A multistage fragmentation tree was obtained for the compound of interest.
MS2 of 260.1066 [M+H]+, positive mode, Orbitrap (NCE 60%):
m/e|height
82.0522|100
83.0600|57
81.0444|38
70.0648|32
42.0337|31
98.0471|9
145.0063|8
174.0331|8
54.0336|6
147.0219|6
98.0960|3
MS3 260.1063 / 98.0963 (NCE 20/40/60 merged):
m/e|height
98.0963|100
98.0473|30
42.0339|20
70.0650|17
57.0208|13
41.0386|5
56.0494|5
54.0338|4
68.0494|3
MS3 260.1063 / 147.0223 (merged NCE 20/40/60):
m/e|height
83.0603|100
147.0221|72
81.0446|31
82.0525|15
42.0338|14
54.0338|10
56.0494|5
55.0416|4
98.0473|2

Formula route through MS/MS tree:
C10H18N3O3S+, minus C4H6N2O3S gives C6H12N+
C10H18N3O3S+, minus C6H11NO gives C4H7N2O2S+
What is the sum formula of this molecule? C10H17N3O3S. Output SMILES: CC1CN(S(=O)(=O)c2cn(C)cn2)CCCO1.
